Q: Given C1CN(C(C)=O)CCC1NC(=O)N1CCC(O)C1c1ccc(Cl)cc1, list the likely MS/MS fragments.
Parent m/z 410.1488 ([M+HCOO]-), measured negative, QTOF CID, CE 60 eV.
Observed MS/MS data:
major (30-100%): 125.072 / 111.000
moderate (5-30%): 138.012 / 266.109 / 96.045 / 106.066
minor (0-5%): 166.006
